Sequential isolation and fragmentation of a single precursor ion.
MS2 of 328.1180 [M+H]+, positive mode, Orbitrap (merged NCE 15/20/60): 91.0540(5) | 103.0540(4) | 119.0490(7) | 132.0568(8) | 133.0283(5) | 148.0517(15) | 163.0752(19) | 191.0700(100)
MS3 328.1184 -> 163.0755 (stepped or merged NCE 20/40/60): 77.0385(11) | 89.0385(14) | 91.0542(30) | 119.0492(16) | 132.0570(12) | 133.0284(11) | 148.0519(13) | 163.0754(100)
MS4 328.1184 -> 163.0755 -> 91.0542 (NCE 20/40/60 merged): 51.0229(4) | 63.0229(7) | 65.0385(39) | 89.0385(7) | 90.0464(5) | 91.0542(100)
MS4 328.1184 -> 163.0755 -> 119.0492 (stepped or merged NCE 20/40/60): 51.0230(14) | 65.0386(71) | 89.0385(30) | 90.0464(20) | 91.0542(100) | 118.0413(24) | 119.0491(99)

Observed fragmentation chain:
C18H18NO5+ -(C8H7NO3)-> C10H11O2+ -(C3H4O2)-> C7H7+
C18H18NO5+ -(C8H7NO3)-> C10H11O2+ -(C2H4O)-> C8H7O+
FORMULA: C18H17NO5
CLASS: Phenylpropanoids and polyketides > Cinnamic acids and derivatives > Cinnamic acid amides
NAME: tranilast
SMILES: COc1ccc(C=CC(=O)Nc2ccccc2C(=O)O)cc1OC
